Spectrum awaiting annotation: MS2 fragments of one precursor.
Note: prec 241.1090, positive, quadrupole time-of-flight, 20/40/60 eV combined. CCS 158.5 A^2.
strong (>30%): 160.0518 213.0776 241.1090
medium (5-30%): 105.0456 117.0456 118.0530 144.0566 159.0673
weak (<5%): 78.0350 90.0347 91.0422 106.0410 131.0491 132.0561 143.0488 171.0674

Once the [M+H]+ adduct is accounted for, M = 241.1090 - 1.0073 = 240.1017 Da.
15 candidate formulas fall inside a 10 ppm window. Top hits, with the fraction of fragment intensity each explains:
C5H14ClFN8 +1.4 ppm, 83%
C13H12N4O +2.6 ppm, 100%
C8H12F4N4 +8.0 ppm, 74%
With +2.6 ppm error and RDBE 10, C13H12N4O fits the fragments better than the alternatives.
Which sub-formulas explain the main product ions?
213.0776 C11H9N4O+, loss of ethylene (C2H4)
159.0673 C8H7N4+, loss of C5H6O
118.0530 C7H6N2+, loss of C6H7N2O
117.0456 C7H5N2+, loss of C6H8N2O
105.0456 C6H5N2+, loss of C7H8N2O
Substructure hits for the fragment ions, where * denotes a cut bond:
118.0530 *c1ccnc2[nH]ccc12
117.0456 *c1ccnc2[nH]ccc12
Assigned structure c1cc(-c2noc(C3CCC3)n2)c2cc[nH]c2n1; molecular formula C13H12N4O.
